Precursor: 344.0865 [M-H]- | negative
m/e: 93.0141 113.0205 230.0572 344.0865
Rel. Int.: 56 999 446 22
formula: C17H13F2N3O3
fragments: 230.0572 C11H8N3O3-; 113.0205 C6H3F2-; 93.0141 C6H2F-
smiles: CCOC(=O)c1cnn2ccc(NC(=O)c3c(F)cccc3F)cc12
instrument: Orbitrap ID-X
collision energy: 30% (normalized)
